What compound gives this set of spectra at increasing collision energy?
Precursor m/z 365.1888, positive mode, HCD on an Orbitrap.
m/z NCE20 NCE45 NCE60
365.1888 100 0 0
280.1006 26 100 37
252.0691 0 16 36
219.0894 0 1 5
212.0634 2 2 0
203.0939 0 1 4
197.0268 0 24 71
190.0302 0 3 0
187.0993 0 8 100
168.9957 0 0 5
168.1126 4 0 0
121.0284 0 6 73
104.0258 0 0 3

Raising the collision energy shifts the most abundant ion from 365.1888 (C19H29N2O3S+) to 187.0993 (C12H13NO+).
Which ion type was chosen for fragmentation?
[M+H]+
Exercise: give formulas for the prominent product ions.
280.1006 C14H18NO3S+, 252.0691 C12H14NO3S+, 197.0268 C9H9O3S+, 187.0993 C12H13NO+
Formula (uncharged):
C19H28N2O3S
Give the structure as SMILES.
CCS(=O)(=O)c1ccc(C(=O)N2CCCC2CN2CCCCC2)cc1
